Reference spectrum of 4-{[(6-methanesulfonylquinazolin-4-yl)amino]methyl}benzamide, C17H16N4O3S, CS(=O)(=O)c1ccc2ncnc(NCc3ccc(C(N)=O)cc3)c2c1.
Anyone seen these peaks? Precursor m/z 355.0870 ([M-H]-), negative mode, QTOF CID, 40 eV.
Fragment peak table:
193.006:9 220.017:28 233.092:19 233.097:9 249.091:10 276.102:100 339.055:10 355.088:45
